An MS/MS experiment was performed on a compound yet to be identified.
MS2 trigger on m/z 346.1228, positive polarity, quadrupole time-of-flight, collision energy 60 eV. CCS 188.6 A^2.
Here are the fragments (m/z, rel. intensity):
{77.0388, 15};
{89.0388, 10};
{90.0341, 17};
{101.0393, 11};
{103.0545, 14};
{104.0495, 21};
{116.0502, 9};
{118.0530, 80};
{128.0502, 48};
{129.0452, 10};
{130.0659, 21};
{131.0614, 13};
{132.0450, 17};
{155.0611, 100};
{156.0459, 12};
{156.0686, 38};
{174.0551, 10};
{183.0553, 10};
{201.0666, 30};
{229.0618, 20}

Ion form [M+H]+; neutral M computed as 346.1228 - 1.0073 = 345.1155.
How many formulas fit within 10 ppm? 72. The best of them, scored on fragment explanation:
C15H13F2N7O +1.6 ppm, 100%
C17H19N3O3S +2.4 ppm, 100%
C15H21FNO5P +4.0 ppm, 100%
C14H17F2N3O5 +5.5 ppm, 98%
Tie-break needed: C17H19N3O3S = C15H13F2N7O on fragment coverage. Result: C17H19N3O3S (+2.4 ppm, RDBE 10).
Reading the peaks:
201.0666 C11H9N2O2+, loss of C6H11NOS
155.0611 C10H7N2+, loss of C7H13NO3S
130.0659 C9H8N+, loss of C8H12N2O3S
128.0502 C9H6N+, loss of C8H14N2O3S
104.0495 C7H6N+, loss of C10H14N2O3S
Substructures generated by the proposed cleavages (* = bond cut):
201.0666 *c1ccc(-n2ncc(C(=O)O)c2C)cc1
155.0611 *c1ccc(-n2ncc(*)c2C)cc1
Identified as C(=O)(O)c1cnn(-c2ccc(C(=O)N3CCSC(C)C3)cc2)c1C (molecular formula C17H19N3O3S).
